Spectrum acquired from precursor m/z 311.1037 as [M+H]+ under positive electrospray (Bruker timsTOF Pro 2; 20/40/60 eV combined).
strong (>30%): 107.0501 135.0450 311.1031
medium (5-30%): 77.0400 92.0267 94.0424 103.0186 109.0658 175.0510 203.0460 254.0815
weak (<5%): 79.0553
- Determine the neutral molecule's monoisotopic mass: 310.0954
- Formula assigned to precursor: C17H15N2O4+
- Major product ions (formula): 135.0450 C8H7O2+, 107.0501 C7H7O+, 77.0400 C6H5+
- What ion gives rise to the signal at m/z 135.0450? C8H7O2+
- Single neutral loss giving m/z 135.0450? C9H8N2O2
- Do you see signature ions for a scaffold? 135.0450 = methylenedioxybenzyl or methoxybenzoyl; 77.0400 = phenyl
- What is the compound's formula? C17H14N2O4
- How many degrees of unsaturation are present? 12
- Key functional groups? amide; imide; methoxy; benzene ring
- Report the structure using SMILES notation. COc1cccc(C(=O)Nc2ccc3c(c2)C(=O)N(C)C3=O)c1
